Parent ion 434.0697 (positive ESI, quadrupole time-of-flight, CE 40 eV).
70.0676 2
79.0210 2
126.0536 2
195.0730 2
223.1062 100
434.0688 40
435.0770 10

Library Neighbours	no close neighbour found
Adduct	[M+Na]+
Formula	C17H22BrN3O4
Rdbe	8
Smiles	C(=O)(CNC(=O)C1CCCN1C(=O)NCc1cccc(Br)c1)OCC
